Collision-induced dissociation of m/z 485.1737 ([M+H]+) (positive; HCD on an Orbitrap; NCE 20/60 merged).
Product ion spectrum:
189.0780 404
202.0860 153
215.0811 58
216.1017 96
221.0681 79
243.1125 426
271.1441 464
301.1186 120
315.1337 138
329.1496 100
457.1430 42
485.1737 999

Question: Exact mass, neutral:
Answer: 484.1668
Question: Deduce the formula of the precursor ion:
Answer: C25H29N2O6S+
Question: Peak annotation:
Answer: 457.1430 C23H25N2O6S+; 329.1496 C18H21N2O4+; 315.1337 C17H19N2O4+; 301.1186 C16H17N2O4+; 271.1441 C16H19N2O2+; 243.1125 C14H15N2O2+; 215.0811 C12H11N2O2+; 189.0780 C11H11NO2+
Question: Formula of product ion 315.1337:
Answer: C17H19N2O4+
Question: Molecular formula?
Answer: C25H28N2O6S
Question: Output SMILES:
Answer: CCOC(=O)C1CCCN(c2c(S(=O)(=O)c3ccccc3)cnc3cc(OC)c(OC)cc23)C1
